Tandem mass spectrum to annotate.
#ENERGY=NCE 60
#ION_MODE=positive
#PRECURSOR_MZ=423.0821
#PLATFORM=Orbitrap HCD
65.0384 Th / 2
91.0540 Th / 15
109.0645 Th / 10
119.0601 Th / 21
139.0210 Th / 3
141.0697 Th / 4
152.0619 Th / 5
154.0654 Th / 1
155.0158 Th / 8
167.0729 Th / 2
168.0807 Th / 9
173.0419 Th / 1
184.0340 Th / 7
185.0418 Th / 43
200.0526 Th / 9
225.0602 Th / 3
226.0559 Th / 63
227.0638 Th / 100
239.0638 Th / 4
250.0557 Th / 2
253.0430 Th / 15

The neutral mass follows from [M+H]+ as 423.0821 - 1.0073 = 422.0748 Da.
Within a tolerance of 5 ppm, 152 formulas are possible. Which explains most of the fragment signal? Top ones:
C19H16F2N2O5S +0.1 ppm, 100%
C16H19N6O2PS2 -0.1 ppm, 100%
C22H18N2O3S2 -2.5 ppm, 100%
Equal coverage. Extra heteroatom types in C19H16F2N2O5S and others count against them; C22H18N2O3S2 stands (-2.5 ppm, RDBE 15).
Proposed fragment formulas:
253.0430 C14H9N2OS+, loss of C8H10O2S
239.0638 C14H11N2S+, loss of C8H8O3S
227.0638 C13H11N2S+, loss of C9H8O3S
155.0158 C7H7O2S+, loss of C15H12N2OS
91.0540 C7H7+, loss of C15H12N2O3S2
The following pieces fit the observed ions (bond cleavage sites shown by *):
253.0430 *C(=O)Nc1nc(-c2ccc3ccccc3c2)cs1
227.0638 *Nc1nc(-c2ccc3ccccc3c2)cs1
155.0158 *S(=O)(=O)c1ccc(C)cc1
91.0540 *c1ccc(C)cc1
Final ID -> Cc1ccc(S(=O)(=O)CC(=O)Nc2nc(-c3ccc4ccccc4c3)cs2)cc1 | C22H18N2O3S2
